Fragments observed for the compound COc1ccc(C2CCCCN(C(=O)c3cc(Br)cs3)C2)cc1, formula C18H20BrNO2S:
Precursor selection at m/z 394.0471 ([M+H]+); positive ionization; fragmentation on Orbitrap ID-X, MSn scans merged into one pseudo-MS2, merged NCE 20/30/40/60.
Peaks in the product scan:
mz=394.046, i=38, annotation=C18H21BrNO2S+; mz=285.990, i=21, annotation=C11H13BrNOS+; mz=217.927, i=10, annotation=C6H5BrNOS+; mz=189.127, i=10, annotation=C13H17O+; mz=188.900, i=100, annotation=C5H2BrOS+; mz=160.905, i=5, annotation=C4H2BrS+; mz=121.065, i=58, annotation=C8H9O+; mz=116.933, i=23; mz=99.998, i=11; mz=95.049, i=5, annotation=C6H7O+; mz=91.054, i=11, annotation=C7H7+; mz=81.987, i=65, annotation=C4H2S+; mz=81.070, i=13, annotation=C6H9+; mz=78.046, i=29, annotation=C6H6+; mz=77.038, i=8, annotation=C6H5+; mz=65.038, i=4, annotation=C5H5+
